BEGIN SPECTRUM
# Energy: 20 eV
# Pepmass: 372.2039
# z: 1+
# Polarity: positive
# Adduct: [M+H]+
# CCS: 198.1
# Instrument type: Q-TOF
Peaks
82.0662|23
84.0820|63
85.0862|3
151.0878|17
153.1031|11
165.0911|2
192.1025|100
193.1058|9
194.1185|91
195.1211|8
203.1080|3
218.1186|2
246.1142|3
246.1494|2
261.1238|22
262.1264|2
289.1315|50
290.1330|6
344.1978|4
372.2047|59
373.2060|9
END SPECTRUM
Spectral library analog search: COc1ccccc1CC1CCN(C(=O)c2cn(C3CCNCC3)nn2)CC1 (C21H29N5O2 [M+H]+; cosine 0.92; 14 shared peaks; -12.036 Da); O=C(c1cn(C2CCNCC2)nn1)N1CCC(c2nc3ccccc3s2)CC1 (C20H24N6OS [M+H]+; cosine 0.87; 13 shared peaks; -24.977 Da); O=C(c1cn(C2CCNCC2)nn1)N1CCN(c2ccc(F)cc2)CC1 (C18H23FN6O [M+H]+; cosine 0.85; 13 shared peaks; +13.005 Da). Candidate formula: C19H25N5O3. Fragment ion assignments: 194.1185 C11H16NO2+; 192.1025 C11H14NO2+; 84.0820 C5H10N+; 82.0662 C5H8N+. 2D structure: COc1cc2c(cc1OC)CN(C(=O)c1cn(C3CCNCC3)nn1)CC2.
